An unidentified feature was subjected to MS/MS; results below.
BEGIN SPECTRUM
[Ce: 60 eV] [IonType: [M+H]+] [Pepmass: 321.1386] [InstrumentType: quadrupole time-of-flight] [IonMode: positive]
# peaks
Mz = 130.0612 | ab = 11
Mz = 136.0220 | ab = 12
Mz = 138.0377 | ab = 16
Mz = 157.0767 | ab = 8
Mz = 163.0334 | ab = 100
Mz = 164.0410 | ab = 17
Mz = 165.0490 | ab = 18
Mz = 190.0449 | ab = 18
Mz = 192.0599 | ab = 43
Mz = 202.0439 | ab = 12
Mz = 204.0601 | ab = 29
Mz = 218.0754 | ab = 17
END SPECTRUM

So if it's [M+H]+, the molecule itself is 321.1386 - 1.0073 = 320.1313 Da.
Note: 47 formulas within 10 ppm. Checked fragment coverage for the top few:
C15H20N4O2S +2.0 ppm, 100%
C14H22ClFN2O3 +3.2 ppm, 84%
C13H22FN2O4P +3.8 ppm, 84%
Fragment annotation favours C15H20N4O2S, with a +2.0 ppm error and RDBE of 8.
Working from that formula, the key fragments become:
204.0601 C10H10N3S+, loss of C5H11NO2
192.0599 C9H10N3S+, loss of C6H11NO2
190.0449 C9H8N3S+, loss of C6H13NO2
165.0490 C8H9N2S+, loss of C7H12N2O2
163.0334 C8H7N2S+, loss of C7H14N2O2
Observed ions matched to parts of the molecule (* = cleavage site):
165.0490 *c1ncnc2sc(C)c(C)c12
163.0334 *c1ncnc2sc(C)c(C)c12
Final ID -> Cc1sc2ncnc(N3CC(OC(=O)NC(C)C)C3)c2c1C | C15H20N4O2S
